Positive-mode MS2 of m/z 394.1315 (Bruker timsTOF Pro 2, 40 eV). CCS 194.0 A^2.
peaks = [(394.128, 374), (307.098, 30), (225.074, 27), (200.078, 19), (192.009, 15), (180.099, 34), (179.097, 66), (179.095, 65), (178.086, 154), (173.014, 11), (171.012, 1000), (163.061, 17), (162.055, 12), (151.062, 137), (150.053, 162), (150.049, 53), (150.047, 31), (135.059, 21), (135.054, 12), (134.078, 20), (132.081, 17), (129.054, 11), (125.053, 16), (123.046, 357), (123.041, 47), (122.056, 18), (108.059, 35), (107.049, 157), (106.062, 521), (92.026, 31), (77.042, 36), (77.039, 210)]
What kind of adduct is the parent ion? [M+Na]+. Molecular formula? C17H25NO6S. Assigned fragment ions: 171.012 C7H7O3S+, 150.053 C6H9NNaO2+, 107.049 C7H7O+, 106.062 C5H9NNa+, 77.039 C6H5+. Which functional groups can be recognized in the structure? ester; methoxy; sulfonamide; benzene ring; piperidine. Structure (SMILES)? CCOC(=O)C1CCCCN1S(=O)(=O)c1cc(OC)c(OC)cc1C.
